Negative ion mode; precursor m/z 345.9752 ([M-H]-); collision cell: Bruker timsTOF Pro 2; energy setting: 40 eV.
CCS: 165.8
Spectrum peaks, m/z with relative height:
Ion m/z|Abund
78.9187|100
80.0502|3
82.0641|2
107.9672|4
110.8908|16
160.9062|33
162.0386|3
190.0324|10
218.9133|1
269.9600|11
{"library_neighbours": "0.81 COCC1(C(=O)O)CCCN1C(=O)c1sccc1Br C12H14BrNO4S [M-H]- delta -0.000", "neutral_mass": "346.9827", "formula": "C12H14BrNO4S", "fragments": "269.9600 C10H9BrNOS-, 190.0324 C10H8NOS-, 160.9062 C4H2BrS-, 107.9672 C5OS-, 78.9187 Br-", "diagnostic_ions": "78.9187 = bromide", "groups": "carboxylic acid, amide, methoxy, pyrrolidine, thiophene, aryl bromide", "smiles": "COCC1(C(=O)O)CCCN1C(=O)c1cc(Br)cs1", "name": "1-(4-bromothiophene-2-carbonyl)-2-(methoxymethyl)pyrrolidine-2-carboxylic acid"}
